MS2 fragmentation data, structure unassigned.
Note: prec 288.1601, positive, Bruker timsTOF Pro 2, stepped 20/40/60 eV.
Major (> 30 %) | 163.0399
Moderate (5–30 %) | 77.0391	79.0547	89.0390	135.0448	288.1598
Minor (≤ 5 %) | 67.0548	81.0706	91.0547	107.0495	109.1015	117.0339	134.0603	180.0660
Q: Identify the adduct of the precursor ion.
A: [M+H]+
Q: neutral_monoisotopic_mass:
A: 287.1521
Q: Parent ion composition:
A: C17H22NO3+
Q: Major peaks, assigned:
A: 163.0399 C9H7O3+, 135.0448 C8H7O2+, 89.0390 C7H5+, 79.0547 C6H7+, 77.0391 C6H5+
Q: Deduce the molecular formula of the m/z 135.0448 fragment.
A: C8H7O2+
Q: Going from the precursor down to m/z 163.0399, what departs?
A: C8H15N
Q: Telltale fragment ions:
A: 77.0391 = phenyl
Q: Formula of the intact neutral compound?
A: C17H21NO3
Q: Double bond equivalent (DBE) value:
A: 8
Q: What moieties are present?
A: carboxylic acid, amide, benzene ring
Q: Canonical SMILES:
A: C=C1CCC(CNC(=O)c2cccc(CC(=O)O)c2)CC1
